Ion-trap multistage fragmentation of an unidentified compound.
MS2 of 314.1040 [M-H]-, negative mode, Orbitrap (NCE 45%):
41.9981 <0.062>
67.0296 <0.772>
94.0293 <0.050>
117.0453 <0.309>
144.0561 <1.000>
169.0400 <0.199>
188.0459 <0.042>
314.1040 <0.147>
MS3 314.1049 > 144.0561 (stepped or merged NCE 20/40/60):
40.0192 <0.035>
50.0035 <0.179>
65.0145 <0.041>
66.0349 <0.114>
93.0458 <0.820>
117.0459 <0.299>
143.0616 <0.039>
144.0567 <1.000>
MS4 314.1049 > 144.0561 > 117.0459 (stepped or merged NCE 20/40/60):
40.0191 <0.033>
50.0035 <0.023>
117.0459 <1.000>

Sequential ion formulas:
C18H12N5O- -(C10H6N2O)-> C8H6N3- -(CHN)-> C7H5N2-
1. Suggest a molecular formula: C18H13N5O
2. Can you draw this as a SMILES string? O=C(Nc1cccc2ncccc12)c1ccc(-n2cccn2)nc1
